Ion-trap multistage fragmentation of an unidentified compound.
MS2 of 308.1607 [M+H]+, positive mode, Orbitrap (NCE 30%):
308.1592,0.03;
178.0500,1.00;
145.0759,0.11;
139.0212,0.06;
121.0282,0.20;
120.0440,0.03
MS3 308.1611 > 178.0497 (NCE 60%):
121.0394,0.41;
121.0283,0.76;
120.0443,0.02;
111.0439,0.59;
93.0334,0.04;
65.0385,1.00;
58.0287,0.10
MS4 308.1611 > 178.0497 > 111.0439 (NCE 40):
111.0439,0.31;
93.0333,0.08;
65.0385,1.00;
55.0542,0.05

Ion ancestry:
C15H22N3O4+ -(C6H14N2O)-> C9H8NO3+
{"formula": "C15H21N3O4", "smiles": "CN(C)C1CN(C(=O)c2ccc(OCC(N)=O)cc2)CC1O"}
